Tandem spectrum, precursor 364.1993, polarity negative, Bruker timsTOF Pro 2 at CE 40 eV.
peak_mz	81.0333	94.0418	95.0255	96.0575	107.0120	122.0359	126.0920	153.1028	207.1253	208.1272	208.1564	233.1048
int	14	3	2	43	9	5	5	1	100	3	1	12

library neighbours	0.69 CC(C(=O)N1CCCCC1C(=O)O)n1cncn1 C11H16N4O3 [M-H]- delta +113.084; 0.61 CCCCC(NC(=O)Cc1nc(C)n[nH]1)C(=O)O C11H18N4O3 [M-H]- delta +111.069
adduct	[M+HCOO]-
candidate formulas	C16H25N5O2 (+0.9 ppm), C11H26ClN9 (+3.5 ppm), C14H30N3O3P (-4.3 ppm), C15H29NO6 (+5.0 ppm); 11 CHNOPSFCl formulas within 10 ppm
formula	C16H25N5O2
smiles	CC(C)=CCNC(=O)Nc1cnn(CC(=O)NC2CCCC2)c1
